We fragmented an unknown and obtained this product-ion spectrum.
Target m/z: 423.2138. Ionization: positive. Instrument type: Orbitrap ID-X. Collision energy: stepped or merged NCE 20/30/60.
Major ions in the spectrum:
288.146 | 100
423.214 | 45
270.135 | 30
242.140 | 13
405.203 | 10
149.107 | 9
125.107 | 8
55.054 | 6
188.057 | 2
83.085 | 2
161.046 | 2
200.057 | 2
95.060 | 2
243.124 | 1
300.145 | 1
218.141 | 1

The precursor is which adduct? [M+H]+. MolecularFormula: C22H26N6O3. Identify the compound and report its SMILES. COc1ccc(NC(=O)c2cn(-c3cc(N4CCCC(C)C4)ncn3)cn2)c(OC)c1. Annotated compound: N-(2,4-DIMETHOXYPHENYL)-1-[6-(3-METHYLPIPERIDIN-1-YL)PYRIMIDIN-4-YL]-1H-IMIDAZOLE-4-CARBOXAMIDE.
